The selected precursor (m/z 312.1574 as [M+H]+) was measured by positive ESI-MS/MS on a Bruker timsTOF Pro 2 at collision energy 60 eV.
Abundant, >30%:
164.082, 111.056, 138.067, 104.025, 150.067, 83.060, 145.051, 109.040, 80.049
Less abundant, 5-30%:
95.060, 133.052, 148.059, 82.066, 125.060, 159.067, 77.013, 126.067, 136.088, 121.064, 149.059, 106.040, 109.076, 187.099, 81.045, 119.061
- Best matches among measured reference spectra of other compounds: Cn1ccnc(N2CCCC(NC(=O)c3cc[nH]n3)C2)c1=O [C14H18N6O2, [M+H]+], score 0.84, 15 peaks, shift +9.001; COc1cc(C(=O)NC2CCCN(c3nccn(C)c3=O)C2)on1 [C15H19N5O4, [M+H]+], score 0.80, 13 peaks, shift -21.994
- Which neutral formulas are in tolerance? C15H17N7O (+2.1 ppm), C11H22FN3O6 (+2.8 ppm), C15H25N3S2 (+3.6 ppm), C14H24F3NOS (-9.5 ppm); 31 CHNOPSFCl formulas within 10 ppm
- So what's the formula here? C15H17N7O
- Major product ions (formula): 164.082 C8H10N3O+; 150.067 C7H8N3O+; 145.051 C7H5N4+; 138.067 C6H8N3O+; 111.056 C5H7N2O+; 109.040 C5H5N2O+; 104.025 C5H2N3+; 83.060 C4H7N2+
- Propose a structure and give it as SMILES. Cn1ccnc(N2CCCC(Nc3cnc(C#N)cn3)C2)c1=O
